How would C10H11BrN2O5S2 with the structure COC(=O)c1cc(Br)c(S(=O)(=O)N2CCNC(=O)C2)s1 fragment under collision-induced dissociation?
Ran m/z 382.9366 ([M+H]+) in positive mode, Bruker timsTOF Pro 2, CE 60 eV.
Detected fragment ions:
146.945 999
206.912 562 C5H4BrO2S+
190.917 114 C5H4BrOS+
119.036 78
99.057 49
189.908 48 C5H3BrOS+
CCS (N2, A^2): 176.4
